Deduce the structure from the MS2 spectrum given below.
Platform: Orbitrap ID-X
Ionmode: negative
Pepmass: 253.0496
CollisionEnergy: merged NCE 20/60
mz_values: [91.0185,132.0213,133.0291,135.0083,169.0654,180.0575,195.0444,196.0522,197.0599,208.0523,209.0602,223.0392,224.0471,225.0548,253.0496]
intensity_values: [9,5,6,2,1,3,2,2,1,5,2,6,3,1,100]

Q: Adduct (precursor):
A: [M-H]-
Q: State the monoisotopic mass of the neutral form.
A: 254.0579
Q: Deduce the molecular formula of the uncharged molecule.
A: C15H10O4
Q: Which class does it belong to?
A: Phenylpropanoids and polyketides > Isoflavonoids > Isoflav-2-enes
Q: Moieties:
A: phenol; benzene ring
Q: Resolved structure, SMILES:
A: O=c1c(-c2ccc(O)cc2)coc2cc(O)ccc12
Q: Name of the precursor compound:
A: daidzein
Q: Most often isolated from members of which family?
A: Fabaceae
